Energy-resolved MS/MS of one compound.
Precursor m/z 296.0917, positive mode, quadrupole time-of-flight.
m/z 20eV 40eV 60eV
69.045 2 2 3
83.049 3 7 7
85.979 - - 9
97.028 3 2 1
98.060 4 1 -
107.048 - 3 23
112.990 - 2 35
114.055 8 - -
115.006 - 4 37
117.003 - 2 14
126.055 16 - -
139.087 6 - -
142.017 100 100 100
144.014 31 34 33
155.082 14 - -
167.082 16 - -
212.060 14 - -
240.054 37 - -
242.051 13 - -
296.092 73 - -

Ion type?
[M+H]+
Which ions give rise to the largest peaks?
212.060 C9H11ClN3O+, 167.082 C8H11N2O2+, 155.082 C7H11N2O2+, 142.017 C5H5ClN3+, 126.055 C6H8NO2+, 115.006 C4H4ClN2+, 112.990 C4H2ClN2+
State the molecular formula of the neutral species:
C12H14ClN5O2
Can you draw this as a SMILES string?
C1COC(c2nc(C)no2)C1CNc1ncc(Cl)cn1
